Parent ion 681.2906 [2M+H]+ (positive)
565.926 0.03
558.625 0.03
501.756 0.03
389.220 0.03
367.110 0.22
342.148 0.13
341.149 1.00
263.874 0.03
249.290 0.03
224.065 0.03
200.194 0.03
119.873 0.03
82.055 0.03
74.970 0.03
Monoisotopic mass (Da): 340.1423
Give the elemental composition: C19H20N2O4
Note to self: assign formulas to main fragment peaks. 341.149 C19H21N2O4+
Compound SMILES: Cc1cc(C(=O)O)cc(C(=O)N(C)C2CCOC2c2cccnc2)c1
MS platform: Bruker timsTOF Pro 2
Which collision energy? 20 eV
CCS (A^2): 241.5
